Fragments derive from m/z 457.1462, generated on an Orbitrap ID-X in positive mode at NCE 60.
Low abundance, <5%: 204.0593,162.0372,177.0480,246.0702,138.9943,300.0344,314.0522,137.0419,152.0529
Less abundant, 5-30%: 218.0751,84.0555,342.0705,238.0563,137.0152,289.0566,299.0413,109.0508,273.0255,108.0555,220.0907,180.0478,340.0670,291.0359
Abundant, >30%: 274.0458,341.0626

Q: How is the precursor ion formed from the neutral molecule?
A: [M+H]+
Q: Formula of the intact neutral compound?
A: C23H25ClN4O2S
Q: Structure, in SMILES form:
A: CC(C)(C)OC(=O)CC1N=C(c2ccc(Cl)cc2)c2c(sc(C)c2C)-n2c(C)nnc21
